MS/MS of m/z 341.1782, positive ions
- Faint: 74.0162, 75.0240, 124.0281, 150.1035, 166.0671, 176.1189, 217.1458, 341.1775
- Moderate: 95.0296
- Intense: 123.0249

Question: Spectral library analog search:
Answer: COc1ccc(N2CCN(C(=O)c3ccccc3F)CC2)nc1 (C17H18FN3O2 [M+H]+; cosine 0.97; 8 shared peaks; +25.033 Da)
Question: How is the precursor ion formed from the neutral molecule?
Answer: [M+H]+
Question: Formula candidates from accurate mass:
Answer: C19H21FN4O (+2.9 ppm), C15H26F2O6 (+3.5 ppm), C14H28O9 (-7.1 ppm), C17H31Cl2FO (-7.9 ppm); 42 CHNOPSFCl formulas within 10 ppm
Question: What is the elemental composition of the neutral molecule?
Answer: C19H21FN4O
Question: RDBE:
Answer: 11
Question: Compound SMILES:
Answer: c1cc(C(=O)N2CCN(c3ncc4c(n3)CCCC4)CC2)ccc1F
Question: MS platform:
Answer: Bruker timsTOF Pro 2
Question: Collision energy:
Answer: 40 eV
Question: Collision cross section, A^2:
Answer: 178.7
